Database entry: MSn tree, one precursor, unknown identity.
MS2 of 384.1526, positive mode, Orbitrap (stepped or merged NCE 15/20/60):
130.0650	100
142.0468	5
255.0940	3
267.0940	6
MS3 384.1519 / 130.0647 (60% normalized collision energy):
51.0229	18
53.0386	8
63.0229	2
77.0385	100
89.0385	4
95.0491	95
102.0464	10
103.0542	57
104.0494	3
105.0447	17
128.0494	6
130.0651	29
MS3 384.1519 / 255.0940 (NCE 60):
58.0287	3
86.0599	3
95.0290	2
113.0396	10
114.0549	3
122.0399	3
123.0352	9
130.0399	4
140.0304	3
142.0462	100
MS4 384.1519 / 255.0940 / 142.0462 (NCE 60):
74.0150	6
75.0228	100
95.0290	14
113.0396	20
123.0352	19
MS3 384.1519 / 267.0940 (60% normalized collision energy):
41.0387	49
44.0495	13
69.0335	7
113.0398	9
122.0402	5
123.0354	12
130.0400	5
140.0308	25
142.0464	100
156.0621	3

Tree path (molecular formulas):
C21H20F2N3O2+, minus C12H12F2N2O2 gives C9H8N+
C21H20F2N3O2+, minus C9H7N gives C12H13F2N2O2+, minus C5H7NO2 gives C7H6F2N+
C21H20F2N3O2+, minus C8H7N gives C13H13F2N2O2+
ADDUCT: [M+H]+
FORMULA: C21H19F2N3O2
SMILES: c1ccc2[nH]c(CN(C)C(=O)C3CC(=O)N(c4c(F)cccc4F)C3)cc2c1
